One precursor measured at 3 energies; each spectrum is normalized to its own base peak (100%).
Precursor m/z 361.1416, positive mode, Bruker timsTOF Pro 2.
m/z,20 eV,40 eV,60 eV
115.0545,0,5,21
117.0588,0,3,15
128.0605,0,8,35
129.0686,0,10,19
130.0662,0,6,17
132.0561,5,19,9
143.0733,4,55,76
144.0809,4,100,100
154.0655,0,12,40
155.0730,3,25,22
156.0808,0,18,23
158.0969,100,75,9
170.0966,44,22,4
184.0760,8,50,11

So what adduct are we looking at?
[M+H]+
Anyone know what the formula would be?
C19H16N6O2
What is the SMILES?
Cc1c(C(=O)O)nnn1-c1cccc2c1CCN(c1ncccc1C#N)C2
